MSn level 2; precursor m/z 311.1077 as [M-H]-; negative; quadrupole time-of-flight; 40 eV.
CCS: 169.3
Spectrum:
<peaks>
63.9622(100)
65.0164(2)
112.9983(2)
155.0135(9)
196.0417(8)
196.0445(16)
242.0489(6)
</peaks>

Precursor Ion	C14H19N2O4S-
Formula	C14H20N2O4S
Groups	amide; sulfonamide; benzene ring; morpholine
Smiles	CC(NS(=O)(=O)Cc1ccccc1)C(=O)N1CCOCC1
Name	N-[1-(morpholin-4-yl)-1-oxopropan-2-yl]-1-phenylmethanesulfonamide
